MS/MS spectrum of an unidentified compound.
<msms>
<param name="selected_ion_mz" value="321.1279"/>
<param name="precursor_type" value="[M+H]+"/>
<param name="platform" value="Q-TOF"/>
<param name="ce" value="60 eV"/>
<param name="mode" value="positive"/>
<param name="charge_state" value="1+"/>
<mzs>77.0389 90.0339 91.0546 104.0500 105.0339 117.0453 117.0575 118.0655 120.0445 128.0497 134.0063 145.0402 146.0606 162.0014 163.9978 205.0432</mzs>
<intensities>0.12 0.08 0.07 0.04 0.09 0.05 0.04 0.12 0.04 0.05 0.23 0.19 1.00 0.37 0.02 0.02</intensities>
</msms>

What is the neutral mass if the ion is [M+H]+? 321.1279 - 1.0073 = 320.1206 Da.
Q: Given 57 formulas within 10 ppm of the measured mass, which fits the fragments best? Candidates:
C11H15F3N6O2 -0.7 ppm, 65%
C14H14F2N6O +2.8 ppm, 74%
C16H20N2O3S +3.6 ppm, 99%
C10H21N6O2PS +6.8 ppm, 74%
Evidence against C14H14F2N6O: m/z 162.0014 is matched only by C8H4NOS+ from C16H20N2O3S.
Best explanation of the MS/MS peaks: C16H20N2O3S (+3.6 ppm, RDBE 8).
Given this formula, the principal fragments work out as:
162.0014 C8H4NOS+, loss of C8H17NO2
145.0402 C8H5N2O+, loss of C8H16O2S
117.0453 C7H5N2+, loss of C9H16O3S
77.0389 C6H5+, loss of C10H16N2O3S; phenyl
Everything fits COC(=O)C(C)Sc1nc2ccccc2c(=O)n1CC(C)C, a C16H20N2O3S molecule.
